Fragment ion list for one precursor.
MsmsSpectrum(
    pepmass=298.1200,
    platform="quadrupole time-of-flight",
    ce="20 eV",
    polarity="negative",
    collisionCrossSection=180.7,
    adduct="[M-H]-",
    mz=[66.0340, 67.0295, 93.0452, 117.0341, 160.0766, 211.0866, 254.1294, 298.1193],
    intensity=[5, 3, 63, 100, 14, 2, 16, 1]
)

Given [M-H]-, one obtains M = 298.1200 + 1.0073 = 299.1273 Da.
The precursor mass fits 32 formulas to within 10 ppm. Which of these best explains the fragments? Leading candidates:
C16H17N3O3 +1.0 ppm, 100%
C13H18FN3O4 -2.9 ppm, 99%
C10H18N7O2P +4.4 ppm, 100%
C9H14FN9O2 +6.1 ppm, 100%
Tied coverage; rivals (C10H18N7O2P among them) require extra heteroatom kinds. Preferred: C16H17N3O3, +1.0 ppm, RDBE 10.
Fragment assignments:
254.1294 C15H16N3O-, loss of carbon dioxide (CO2)
160.0766 C10H10NO-, loss of C6H6N2O2
117.0341 C8H5O-, loss of C8H11N3O2
93.0452 C5H5N2-, loss of C11H11NO3
67.0295 C3H3N2-, loss of C13H13NO3
66.0340 C4H4N-, loss of C12H12N2O3
Candidate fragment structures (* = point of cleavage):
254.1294 *c1oc2ccccc2c1CN(C)CCn1cccn1
160.0766 *c1oc2ccccc2c1CN(*)C
117.0341 *c1oc2ccccc2c1*
93.0452 *CCn1cccn1
Confirmed: CN(CCn1cccn1)Cc1c(C(=O)O)oc2ccccc12 (C16H17N3O3).
